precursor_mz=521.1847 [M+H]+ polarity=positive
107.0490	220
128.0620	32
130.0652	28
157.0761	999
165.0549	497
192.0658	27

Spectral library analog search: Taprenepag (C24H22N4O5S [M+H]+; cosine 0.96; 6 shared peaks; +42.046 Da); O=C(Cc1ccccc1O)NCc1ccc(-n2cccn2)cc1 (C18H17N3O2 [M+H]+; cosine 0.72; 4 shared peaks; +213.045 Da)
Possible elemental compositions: C18H31ClF6N2O6 (-0.1 ppm), C27H28N4O5S (-1.2 ppm), C22H28F4N4O4S (+1.3 ppm), C18H36N2O11S2 (+2.6 ppm), C23H29F5N4S2 (+3.9 ppm); 231 CHNOPSFCl formulas within 5 ppm
MolecularFormula: C27H28N4O5S
Assign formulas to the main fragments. 165.0549 C9H9O3+; 157.0761 C10H9N2+; 107.0490 C7H7O+
Which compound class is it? Pyrazoles
What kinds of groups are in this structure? ester; sulfonamide; benzene ring; pyridine; pyrazole
Which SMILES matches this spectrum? CC(C)OC(=O)COc1cccc(CN(Cc2ccc(-n3cccn3)cc2)S(=O)(=O)c2cccnc2)c1
Which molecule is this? Taprenepag isopropyl
Instrument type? Orbitrap ID-X
Energy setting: 60% (normalized)
